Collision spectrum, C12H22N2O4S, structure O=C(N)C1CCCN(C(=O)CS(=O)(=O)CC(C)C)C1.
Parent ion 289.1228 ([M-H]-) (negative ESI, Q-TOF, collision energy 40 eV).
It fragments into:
> 30 % at m/z 127.088, 161.028.
5–30 % at m/z 78.987, 103.958.
≤ 5 % at m/z 63.964.
CCS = 168.6
